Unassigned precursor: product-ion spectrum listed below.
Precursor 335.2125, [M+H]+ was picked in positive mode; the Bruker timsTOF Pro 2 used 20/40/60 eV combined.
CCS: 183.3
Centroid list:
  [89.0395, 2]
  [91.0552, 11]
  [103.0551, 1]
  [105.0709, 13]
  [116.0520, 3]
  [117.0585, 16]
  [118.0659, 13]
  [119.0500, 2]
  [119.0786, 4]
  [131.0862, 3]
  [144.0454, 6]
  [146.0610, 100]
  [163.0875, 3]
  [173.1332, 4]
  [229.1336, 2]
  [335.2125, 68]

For [M+H]+ the neutral molecule weighs 335.2125 - 1.0073 = 334.2052.
Taking C22H26N2O from the 19 candidates at 10 ppm (+2.1 ppm error, RDBE 11).
Observed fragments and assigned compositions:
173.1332 C13H17+, loss of C9H10N2O
146.0610 C9H8NO+, loss of C13H19N
144.0454 C9H6NO+, loss of C13H21N
118.0659 C8H8N+, loss of C14H19NO
117.0585 C8H7N+, loss of C14H20NO
116.0520 C8H6N+, loss of C14H21NO
105.0709 C8H9+, loss of C14H18N2O
91.0552 C7H7+, loss of C15H20N2O; benzyl/tropylium
Bond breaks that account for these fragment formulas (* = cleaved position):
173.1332 *CCCC(*)(C)Cc1cccc(C)c1
146.0610 *C(=O)c1ccc2c(c1)CNC2
144.0454 *C(=O)c1ccc2c(c1)CNC2
118.0659 *c1ccc2c(c1)CNC2
These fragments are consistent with 5-{2-methyl-2-[(3-methylphenyl)methyl]pyrrolidine-1-carbonyl}-2,3-dihydro-1H-isoindole, C22H26N2O (Cc1cccc(CC2(C)CCCN2C(=O)c2ccc3c(c2)CNC3)c1).
